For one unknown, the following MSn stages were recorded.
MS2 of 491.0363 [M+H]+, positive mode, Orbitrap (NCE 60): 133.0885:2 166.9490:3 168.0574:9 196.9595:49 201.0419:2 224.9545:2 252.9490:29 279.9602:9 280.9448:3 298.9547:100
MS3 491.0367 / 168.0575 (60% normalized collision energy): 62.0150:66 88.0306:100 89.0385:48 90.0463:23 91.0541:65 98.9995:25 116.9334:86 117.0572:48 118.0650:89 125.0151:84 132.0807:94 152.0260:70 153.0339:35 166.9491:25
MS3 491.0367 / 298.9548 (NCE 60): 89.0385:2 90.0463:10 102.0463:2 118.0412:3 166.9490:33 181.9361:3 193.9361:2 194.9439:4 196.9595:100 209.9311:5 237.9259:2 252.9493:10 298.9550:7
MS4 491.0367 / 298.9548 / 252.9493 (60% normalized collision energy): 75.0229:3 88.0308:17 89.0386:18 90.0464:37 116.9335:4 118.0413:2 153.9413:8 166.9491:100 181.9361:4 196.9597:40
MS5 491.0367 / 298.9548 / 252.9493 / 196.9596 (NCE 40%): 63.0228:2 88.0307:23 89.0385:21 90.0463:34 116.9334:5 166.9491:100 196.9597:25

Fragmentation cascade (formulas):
C22H21BrClN2O4+, minus C13H10BrNO4 gives C9H11ClN+
{"formula": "C22H20BrClN2O4", "smiles": "COc1cc(Br)cc2cc(C(=O)N3CCN(c4ccc(C)c(Cl)c4)CC3)c(=O)oc12"}
